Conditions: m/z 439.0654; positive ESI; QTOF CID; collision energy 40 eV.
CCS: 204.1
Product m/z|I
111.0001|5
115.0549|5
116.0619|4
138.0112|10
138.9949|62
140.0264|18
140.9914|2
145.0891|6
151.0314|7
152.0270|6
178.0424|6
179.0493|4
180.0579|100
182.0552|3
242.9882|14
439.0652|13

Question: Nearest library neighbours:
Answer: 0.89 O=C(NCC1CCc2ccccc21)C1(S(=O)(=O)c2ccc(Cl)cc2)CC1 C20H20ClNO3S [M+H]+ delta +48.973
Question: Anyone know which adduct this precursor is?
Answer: [M+H]+
Question: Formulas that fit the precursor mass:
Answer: C25H17Cl2FO2 (-1.9 ppm), C20H20Cl2N2O3S (+2.2 ppm), C14H14F4N6O2S2 (+5.8 ppm), C15H22ClF3O5S2 (+7.3 ppm); 366 CHNOPSFCl formulas within 10 ppm
Question: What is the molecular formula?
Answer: C20H20Cl2N2O3S
Question: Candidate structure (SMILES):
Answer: O=C(NC1CCN(c2ccc(Cl)cc2)C1)C1(S(=O)(=O)c2ccc(Cl)cc2)CC1
